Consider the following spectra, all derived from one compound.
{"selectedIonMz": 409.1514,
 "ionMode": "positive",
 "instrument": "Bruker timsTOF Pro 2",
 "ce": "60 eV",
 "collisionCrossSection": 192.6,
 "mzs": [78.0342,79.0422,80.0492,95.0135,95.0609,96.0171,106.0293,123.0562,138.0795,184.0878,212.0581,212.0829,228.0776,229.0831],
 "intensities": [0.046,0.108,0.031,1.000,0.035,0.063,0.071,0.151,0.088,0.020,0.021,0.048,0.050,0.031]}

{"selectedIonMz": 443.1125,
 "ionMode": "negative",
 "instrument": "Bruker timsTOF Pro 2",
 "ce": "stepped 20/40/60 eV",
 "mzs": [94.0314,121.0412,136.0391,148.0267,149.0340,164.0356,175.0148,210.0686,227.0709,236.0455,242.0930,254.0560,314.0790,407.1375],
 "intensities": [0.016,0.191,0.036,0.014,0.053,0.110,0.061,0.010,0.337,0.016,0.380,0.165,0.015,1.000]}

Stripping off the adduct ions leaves 408.1441 from 409.1514 as [M+H]+, 408.1431 from 443.1125 as [M+Cl]-.
Q: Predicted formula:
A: C21H20N4O5
Q: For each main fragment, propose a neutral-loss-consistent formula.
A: from the [M+H]+ precursor, 138.0795 C7H10N2O+, 123.0562 C6H7N2O+, 106.0293 C6H4NO+, 95.0135 C5H3O2+, 79.0422 C5H5N+
Q: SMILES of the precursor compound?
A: c1occc1C(=O)NC(C)C(=O)Nc1ccc(NC(=O)c2cccnc2)c(OC)c1
